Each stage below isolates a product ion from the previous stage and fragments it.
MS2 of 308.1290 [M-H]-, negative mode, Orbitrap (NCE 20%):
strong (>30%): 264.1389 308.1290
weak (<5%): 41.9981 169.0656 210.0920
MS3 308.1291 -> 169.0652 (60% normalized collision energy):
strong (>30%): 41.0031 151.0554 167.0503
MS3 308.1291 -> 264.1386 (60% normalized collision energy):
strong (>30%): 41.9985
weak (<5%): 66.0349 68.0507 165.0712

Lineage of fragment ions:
C19H18NO3- -(CO2)-> C18H18NO-
Question: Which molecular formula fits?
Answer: C19H19NO3
Question: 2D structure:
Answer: O=C(O)C1CCN(C(=O)C2CC2c2ccc3ccccc3c2)C1
